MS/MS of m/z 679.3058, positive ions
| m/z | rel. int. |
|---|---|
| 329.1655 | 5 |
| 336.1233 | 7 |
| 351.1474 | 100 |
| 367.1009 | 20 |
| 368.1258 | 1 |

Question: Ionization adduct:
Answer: [2M+Na]+
Question: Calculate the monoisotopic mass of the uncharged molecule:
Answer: 328.1576
Question: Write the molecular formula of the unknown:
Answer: C22H20N2O
Question: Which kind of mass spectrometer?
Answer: Bruker timsTOF Pro 2
Question: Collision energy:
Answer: 20 eV
Question: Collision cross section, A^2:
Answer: 252.4
